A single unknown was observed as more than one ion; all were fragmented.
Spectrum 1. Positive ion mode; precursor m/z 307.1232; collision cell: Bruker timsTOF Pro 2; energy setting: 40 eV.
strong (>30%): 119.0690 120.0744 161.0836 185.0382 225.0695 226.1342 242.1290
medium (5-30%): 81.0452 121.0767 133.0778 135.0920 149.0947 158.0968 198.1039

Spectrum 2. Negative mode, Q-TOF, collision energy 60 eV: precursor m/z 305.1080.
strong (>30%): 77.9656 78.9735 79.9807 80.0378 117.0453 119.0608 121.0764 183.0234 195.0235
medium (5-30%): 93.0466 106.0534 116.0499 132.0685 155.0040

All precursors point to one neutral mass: 306.1159 from 307.1232 as [M+H]+; 306.1153 from 305.1080 as [M-H]-.
Which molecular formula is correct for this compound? C14H18N4O2S
For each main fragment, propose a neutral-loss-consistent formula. from the [M-H]- precursor, 195.0235 C8H7N2O2S-, 119.0608 C7H7N2-, 79.9807 H2NO2S-, 78.9735 HNO2S-, 77.9656 NO2S-
Give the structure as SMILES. NS(=O)(=O)c1ccc(N2CCCC(c3ccn[nH]3)C2)cc1
